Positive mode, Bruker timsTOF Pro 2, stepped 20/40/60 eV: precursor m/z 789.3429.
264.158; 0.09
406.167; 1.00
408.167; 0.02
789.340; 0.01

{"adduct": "[2M+Na]+", "neutral_mass": "383.1766", "formula": "C19H29NO5S", "precursor_ion": "C38H58N2NaO10S2+", "rdbe": "6", "smiles": "CC(C)(C)CC(CO)NC(=O)C1(S(=O)(=O)c2ccccc2)CCOCC1"}
